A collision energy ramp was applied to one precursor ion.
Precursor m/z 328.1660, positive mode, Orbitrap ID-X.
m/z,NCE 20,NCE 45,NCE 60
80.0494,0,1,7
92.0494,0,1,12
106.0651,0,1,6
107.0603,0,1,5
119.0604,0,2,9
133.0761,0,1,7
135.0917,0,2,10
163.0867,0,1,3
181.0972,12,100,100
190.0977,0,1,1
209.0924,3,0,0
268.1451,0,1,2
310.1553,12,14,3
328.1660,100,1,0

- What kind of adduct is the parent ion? [M+H]+
- Formula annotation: C18H21N3O3
- Putative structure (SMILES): COc1ccc(C)cc1NC(=O)c1cc(N2CCOCC2)ccn1
